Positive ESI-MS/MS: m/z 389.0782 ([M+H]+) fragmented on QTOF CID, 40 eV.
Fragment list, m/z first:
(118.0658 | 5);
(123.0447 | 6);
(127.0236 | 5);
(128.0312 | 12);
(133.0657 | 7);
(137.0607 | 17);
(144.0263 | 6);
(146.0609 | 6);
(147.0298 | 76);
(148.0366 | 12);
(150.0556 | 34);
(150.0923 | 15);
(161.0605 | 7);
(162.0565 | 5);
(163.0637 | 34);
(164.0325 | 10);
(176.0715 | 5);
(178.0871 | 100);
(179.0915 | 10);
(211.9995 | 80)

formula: C16H15F3N2O4S
rdbe: 9
groups: methoxy, aniline nitrogen, sulfonamide, benzene ring, pyridine, trifluoromethyl
smiles: COc1ccc2c(c1)N(S(=O)(=O)c1ccc(C(F)(F)F)nc1)CC(C)O2
